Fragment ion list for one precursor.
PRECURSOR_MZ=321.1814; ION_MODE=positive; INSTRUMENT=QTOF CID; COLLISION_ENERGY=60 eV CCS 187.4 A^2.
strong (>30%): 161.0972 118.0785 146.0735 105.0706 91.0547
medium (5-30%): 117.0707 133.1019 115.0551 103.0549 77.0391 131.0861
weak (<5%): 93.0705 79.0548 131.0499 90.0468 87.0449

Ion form [M+H]+; neutral M computed as 321.1814 - 1.0073 = 320.1741.
Mass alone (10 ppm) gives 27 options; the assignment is C17H24N2O4, error +1.6 ppm, RDBE 7.
Explained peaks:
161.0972 C11H13O+, loss of C6H12N2O3
146.0735 C10H10O+, loss of C7H15N2O3
133.1019 C10H13+, loss of C7H12N2O4
118.0785 C9H10+, loss of C8H15N2O4
117.0707 C9H9+, loss of C8H16N2O4
ID: CC(=O)OCCNC(=O)CNC(=O)c1ccc(C(C)(C)C)cc1  FORMULA: C17H24N2O4
